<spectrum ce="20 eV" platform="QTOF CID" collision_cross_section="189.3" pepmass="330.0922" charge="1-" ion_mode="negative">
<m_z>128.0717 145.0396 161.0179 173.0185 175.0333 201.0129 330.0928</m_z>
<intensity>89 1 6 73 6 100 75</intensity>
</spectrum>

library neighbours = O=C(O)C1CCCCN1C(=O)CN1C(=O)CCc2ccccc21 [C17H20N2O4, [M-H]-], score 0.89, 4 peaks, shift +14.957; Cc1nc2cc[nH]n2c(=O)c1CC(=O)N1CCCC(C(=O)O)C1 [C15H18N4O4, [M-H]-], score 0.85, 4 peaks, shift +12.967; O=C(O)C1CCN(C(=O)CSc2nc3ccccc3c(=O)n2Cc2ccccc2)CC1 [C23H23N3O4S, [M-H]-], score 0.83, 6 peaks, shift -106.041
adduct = [M-H]-
neutral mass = 331.0991
candidate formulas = C8H19ClFN7O2S (+0.4 ppm), C16H17N3O3S (+1.3 ppm), C11H20F3N3OS2 (-1.5 ppm), C11H12F3N7O2 (-3.0 ppm), C16H17F4NS (-7.0 ppm); 66 CHNOPSFCl formulas within 10 ppm
formula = C16H17N3O3S
fragments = 201.0129 C10H5N2OS-; 173.0185 C9H5N2S-; 128.0717 C6H10NO2-
rdbe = 10
smiles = O=C(O)C1CCN(C(=O)CSc2ncnc3ccccc23)CC1
